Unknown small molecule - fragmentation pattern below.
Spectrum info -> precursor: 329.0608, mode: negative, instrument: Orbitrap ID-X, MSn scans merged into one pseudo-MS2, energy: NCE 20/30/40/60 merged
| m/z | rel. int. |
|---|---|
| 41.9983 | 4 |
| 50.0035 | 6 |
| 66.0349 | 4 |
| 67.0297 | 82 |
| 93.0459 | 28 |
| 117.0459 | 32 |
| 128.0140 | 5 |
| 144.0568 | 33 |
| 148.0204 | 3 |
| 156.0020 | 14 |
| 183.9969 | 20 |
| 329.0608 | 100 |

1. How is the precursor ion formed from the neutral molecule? [M-H]-
2. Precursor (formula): C16H11ClFN4O-
3. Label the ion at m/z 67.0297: C3H3N2-
4. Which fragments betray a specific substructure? 41.9983 = cyanate
5. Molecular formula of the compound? C16H12ClFN4O
6. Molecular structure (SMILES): c1cc(C(=O)NCc2ccc(F)c(Cl)c2)cnc1-n1cccn1
